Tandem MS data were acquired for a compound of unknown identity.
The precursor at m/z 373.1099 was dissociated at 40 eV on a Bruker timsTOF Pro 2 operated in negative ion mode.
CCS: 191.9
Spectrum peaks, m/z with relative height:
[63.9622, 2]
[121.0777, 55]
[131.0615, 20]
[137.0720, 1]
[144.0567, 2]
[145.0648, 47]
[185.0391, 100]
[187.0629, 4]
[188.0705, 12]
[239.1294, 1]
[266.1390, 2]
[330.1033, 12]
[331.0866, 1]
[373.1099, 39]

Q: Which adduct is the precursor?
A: [M-H]-
Q: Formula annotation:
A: C16H18N6O3S
Q: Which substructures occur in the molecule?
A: aniline nitrogen; sulfonamide; benzene ring; imidazole
Q: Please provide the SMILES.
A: Cc1c(NS(=O)(=O)c2cn3c(n2)CCCC3)cccc1-n1cn[nH]c1=O
